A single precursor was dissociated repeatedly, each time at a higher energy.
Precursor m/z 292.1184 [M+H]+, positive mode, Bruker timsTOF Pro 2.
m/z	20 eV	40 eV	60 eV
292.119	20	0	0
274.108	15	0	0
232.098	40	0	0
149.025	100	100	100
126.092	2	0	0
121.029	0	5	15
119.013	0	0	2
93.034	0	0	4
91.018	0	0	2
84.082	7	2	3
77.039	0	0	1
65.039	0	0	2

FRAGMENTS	274.108 C15H16NO4+; 232.098 C13H14NO3+; 149.025 C8H5O3+; 121.029 C7H5O2+
FORMULA	C15H17NO5
SMILES	O=C(O)CC1CCCCN1C(=O)c1cccc2c1OCO2
